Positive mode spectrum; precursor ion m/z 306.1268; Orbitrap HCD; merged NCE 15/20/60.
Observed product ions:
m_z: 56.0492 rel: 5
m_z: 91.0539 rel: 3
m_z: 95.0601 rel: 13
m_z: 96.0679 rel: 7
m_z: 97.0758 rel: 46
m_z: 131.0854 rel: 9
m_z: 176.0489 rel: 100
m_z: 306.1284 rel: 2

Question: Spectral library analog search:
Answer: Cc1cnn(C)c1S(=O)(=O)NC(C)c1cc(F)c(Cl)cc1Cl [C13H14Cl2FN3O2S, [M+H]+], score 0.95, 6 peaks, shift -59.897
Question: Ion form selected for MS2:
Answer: [M+H]+
Question: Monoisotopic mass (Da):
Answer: 305.1198
Question: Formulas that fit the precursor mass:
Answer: C15H19N3O2S (-0.9 ppm), C13H13F2N7 (-1.7 ppm), C15H16F5N (-2.5 ppm), C8H16FN9OS (+4.2 ppm); 22 CHNOPSFCl formulas within 5 ppm
Question: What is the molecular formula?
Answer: C15H19N3O2S
Question: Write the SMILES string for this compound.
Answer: c1cc2c(cc1C)CCC2NS(=O)(=O)c1c(C)cnn1C
